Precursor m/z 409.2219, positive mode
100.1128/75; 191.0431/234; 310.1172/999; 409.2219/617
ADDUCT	[M+H]+
NEUTRAL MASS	408.2137
CANDIDATE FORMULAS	C21H27F3N4O (+2.3 ppm), C17H33ClF4N2O2 (-5.0 ppm), C12H31ClF2N8O3 (-7.2 ppm), C20H35ClF2N2S (-7.7 ppm), C17H32N2O9 (+9.4 ppm); 82 CHNOPSFCl formulas within 10 ppm
FORMULA	C21H27F3N4O
FRAGMENTS	310.1172 C15H15F3N3O+, 191.0431 C7H6F3N2O+, 100.1128 C6H14N+
RDBE	9
SMILES	CCn1cc(C(=O)NCC(c2ccccc2)N2CCC(C)CC2)c(C(F)(F)F)n1
INSTRUMENT	Bruker timsTOF Pro 2
COLLISION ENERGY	20 eV
CCS	199.2
